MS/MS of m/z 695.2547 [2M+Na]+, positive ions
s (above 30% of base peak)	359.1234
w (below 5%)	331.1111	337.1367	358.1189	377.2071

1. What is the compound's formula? C17H16N6O2
2. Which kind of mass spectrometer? Bruker timsTOF Pro 2
3. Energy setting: 20/40/60 eV combined
4. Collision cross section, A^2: 257.7
